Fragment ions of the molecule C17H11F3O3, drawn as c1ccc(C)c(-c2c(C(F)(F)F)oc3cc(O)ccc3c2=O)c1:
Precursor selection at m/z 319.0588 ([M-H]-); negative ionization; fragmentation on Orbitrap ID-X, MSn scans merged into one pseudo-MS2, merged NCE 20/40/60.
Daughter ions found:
319.058 100 C17H10F3O3-
135.009 61
232.053 58 C16H8O2-
91.019 49
204.058 29 C15H8O-
301.048 17 C17H8F3O2-
235.040 14 C15H7O3-
41.003 12
